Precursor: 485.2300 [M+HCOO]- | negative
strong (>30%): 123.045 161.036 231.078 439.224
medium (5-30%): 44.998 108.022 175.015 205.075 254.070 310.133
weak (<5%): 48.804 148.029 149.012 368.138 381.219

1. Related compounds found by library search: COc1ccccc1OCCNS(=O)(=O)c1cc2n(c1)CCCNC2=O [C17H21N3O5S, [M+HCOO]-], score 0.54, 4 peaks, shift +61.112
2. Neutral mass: 440.2311
3. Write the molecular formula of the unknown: C25H32N2O5
4. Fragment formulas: 439.224 C25H31N2O5-; 254.070 C14H10N2O3-; 231.078 C12H11N2O3-; 123.045 C7H7O2-; 108.022 C6H4O2-
5. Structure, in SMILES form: COc1cccc(OCC(=O)Nc2ccc3c(c2)N(CCC(C)C)C(=O)C(C)(C)CO3)c1
6. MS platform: Orbitrap ID-X
7. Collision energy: merged NCE 15/20/60
